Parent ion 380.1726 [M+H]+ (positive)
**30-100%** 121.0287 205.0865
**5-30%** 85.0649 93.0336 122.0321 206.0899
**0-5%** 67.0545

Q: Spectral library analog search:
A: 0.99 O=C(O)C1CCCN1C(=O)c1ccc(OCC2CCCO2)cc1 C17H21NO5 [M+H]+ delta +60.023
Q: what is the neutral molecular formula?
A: C20H21N5O3
Q: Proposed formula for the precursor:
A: C20H22N5O3+
Q: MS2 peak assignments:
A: 205.0865 C12H13O3+, 121.0287 C7H5O2+, 85.0649 C5H9O+
Q: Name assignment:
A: N-[1-(6-methylpyridazin-3-yl)-1H-pyrazol-5-yl]-4-[(oxolan-2-yl)methoxy]benzamide
Q: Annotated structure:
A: n1ccc(NC(=O)c2ccc(OCC3CCCO3)cc2)n1-c1ccc(C)nn1
Q: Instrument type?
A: Bruker timsTOF Pro 2
Q: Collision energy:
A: 20/40/60 eV combined
Q: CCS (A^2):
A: 198.6
